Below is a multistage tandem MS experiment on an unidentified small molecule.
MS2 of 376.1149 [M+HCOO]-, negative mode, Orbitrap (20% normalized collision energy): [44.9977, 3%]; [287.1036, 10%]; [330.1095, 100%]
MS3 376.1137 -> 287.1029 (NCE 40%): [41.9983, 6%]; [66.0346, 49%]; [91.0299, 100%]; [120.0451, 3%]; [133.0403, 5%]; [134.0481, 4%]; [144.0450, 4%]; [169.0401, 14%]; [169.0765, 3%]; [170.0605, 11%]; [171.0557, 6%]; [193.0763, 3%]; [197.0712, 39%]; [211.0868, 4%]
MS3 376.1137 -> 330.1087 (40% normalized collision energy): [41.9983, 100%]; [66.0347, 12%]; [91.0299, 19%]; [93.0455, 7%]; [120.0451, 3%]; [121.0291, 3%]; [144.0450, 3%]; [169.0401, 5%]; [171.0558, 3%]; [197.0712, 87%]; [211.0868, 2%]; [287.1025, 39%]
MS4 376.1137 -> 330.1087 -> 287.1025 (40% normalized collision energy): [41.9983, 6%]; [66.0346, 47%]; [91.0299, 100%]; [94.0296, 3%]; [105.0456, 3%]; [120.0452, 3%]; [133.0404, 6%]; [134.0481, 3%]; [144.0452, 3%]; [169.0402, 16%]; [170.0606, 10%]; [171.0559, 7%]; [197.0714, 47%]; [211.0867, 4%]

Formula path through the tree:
C17H18N3O7- -(C2H3NO3)-> C15H15N2O4-
C17H18N3O7- -(CH2O2)-> C16H16N3O5- -(CHNO)-> C15H15N2O4-
{"formula": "C16H17N3O5", "class": "Nucleosides, nucleotides, and analogues > Pyrimidine nucleosides > Pyrimidine 2-deoxyribonucleosides", "smiles": "C1(n2ccc(NC(=O)c3ccccc3)nc2=O)CC(O)C(CO)O1", "name": "N4-Benzoyl-2'-deoxycytidine"}
